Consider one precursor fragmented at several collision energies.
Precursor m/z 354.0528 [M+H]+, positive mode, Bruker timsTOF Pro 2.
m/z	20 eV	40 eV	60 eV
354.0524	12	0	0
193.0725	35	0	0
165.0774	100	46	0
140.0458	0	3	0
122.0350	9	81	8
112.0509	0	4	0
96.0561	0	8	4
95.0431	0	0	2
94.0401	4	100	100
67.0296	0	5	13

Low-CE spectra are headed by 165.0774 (C7H9N4O+); high-CE spectra are headed by 94.0401 (C4H4N3+).
Annotate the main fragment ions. 193.0725 C8H9N4O2+, 165.0774 C7H9N4O+, 122.0350 C5H4N3O+, 94.0401 C4H4N3+, 67.0296 C3H3N2+
Q: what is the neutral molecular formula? C14H13Cl2N5O2
Suggested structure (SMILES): CN(CC(=O)Nc1ccc(Cl)c(Cl)c1)C(=O)c1nccnc1N
